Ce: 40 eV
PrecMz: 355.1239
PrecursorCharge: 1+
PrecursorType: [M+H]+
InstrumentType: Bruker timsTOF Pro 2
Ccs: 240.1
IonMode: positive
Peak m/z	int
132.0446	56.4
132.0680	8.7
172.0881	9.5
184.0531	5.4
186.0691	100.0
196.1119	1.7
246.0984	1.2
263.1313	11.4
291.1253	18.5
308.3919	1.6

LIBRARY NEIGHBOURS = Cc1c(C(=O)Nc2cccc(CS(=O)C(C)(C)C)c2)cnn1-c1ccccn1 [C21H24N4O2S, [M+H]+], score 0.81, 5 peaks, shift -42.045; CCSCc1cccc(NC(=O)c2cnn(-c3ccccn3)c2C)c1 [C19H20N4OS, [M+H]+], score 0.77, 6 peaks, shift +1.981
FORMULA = C18H18N4O2S
SMILES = Cc1c(C(=O)Nc2cccc(CS(C)=O)c2)cnn1-c1ccccn1
NAME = N-[3-(methanesulfinylmethyl)phenyl]-5-methyl-1-(pyridin-2-yl)-1H-pyrazole-4-carboxamide
